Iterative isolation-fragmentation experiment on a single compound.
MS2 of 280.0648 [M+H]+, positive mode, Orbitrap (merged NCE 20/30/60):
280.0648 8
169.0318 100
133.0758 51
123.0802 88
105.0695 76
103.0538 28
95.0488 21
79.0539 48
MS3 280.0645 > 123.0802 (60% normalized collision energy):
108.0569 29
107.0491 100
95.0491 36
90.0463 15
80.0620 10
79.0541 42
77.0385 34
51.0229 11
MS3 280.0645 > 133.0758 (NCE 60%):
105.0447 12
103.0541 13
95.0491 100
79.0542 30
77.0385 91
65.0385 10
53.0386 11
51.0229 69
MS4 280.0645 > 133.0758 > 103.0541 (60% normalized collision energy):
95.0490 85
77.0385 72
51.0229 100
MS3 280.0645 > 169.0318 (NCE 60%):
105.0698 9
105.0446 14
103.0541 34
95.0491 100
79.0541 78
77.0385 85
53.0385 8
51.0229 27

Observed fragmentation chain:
C13H14NO4S+ -(C5H5NO2)-> C8H9O2S+
FORMULA: C13H13NO4S
SMILES: Cc1ccc(S(=O)(=O)NC(=O)c2ccco2)cc1C
